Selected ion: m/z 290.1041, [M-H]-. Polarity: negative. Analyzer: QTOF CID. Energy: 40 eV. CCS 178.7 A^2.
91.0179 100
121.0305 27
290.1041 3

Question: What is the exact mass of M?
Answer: 291.1107
Question: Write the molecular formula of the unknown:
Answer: C15H17NO5
Question: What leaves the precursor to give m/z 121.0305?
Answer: C8H11NO3
Question: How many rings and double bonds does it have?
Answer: 8
Question: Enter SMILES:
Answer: O=C(NC1CCC(C(=O)O)CC1)c1ccc2c(c1)OCO2
Question: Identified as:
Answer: 4-(1,3-dioxaindane-5-amido)cyclohexane-1-carboxylic acid
